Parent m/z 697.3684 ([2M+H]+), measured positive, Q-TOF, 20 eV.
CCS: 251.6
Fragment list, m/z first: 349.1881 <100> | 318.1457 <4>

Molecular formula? C17H24N4O4
